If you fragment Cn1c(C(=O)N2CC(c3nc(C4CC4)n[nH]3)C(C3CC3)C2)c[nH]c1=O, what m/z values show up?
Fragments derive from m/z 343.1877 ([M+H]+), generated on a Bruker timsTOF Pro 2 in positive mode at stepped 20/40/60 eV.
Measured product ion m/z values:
(97.040,60) C4H5N2O+;
(110.072,161) C5H8N3+;
(110.097,70) C7H12N+;
(122.072,72) C6H8N3+;
(123.081,108) C8H11O+;
(125.035,405) C5H5N2O2+;
(136.087,166) C7H10N3+;
(148.087,144) C8H10N3+;
(160.087,88) C9H10N3+;
(161.093,47);
(162.102,52) C9H12N3+;
(174.103,83) C10H12N3+;
(176.118,57) C10H14N3+;
(188.119,231) C11H14N3+;
(190.134,505) C11H16N3+;
(202.134,173) C12H16N3+;
(216.114,152) C12H14N3O+;
(219.161,614) C12H19N4+;
(245.140,999) C13H17N4O+;
(343.188,721) C17H23N6O2+
CCS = 184.8
